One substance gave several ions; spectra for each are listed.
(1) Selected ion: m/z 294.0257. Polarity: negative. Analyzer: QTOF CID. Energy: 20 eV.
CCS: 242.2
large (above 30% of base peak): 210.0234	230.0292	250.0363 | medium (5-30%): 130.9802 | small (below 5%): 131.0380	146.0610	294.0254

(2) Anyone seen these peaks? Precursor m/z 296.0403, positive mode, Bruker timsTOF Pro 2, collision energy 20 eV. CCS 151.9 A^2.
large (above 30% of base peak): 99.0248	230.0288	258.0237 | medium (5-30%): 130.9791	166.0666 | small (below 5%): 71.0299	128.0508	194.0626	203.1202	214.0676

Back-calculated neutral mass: 295.0330 from 294.0257 as [M-H]-, 295.0330 from 296.0403 as [M+H]+.
FORMULA	C10H11F2NO5S
FRAGMENTS	from the [M+H]+ precursor, 230.0288 C6H10F2NO4S+
SMILES	O=C(O)C1CN(S(=O)(=O)c2ccoc2)CCC1(F)F
NAME	4,4-difluoro-1-(furan-3-sulfonyl)piperidine-3-carboxylic acid
